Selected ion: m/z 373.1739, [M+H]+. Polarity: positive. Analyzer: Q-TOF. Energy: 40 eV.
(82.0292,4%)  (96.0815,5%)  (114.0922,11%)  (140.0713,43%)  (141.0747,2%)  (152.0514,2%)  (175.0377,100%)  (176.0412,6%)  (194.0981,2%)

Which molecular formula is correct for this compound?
C18H23F3N2O3
Record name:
N-{[4-(propan-2-yloxy)-2-(trifluoromethyl)phenyl]methyl}-8-oxa-3-azabicyclo[3.2.1]octane-3-carboxamide
Write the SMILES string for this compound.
CC(C)Oc1ccc(CNC(=O)N2CC3CCC(C2)O3)c(C(F)(F)F)c1
